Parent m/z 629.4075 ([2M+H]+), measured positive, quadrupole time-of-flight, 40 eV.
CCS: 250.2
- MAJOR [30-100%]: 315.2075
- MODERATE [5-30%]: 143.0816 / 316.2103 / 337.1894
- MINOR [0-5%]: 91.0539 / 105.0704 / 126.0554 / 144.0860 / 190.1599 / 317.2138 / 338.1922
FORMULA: C19H26N2O2
FRAGMENTS: 315.2075 C19H27N2O2+, 143.0816 C6H11N2O2+
GROUPS: amide, lactam, benzene ring
SMILES: O=C1CCC(C(=O)NC2CCCCC2Cc2ccccc2)CN1
